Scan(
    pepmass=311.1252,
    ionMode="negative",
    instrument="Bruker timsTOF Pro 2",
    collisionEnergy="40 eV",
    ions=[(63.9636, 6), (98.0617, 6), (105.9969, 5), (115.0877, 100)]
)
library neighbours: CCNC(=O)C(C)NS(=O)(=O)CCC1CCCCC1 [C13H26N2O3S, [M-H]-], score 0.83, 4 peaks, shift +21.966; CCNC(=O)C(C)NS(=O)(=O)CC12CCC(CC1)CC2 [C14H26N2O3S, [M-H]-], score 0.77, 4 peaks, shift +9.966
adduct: [M-H]-
formula: C12H22F2N2O3S
rdbe: 2
smiles: CCNC(=O)C(C)NS(=O)(=O)CC1CCCCC1(F)F
name: 2-[(2,2-difluorocyclohexyl)methanesulfonamido]-N-ethylpropanamide
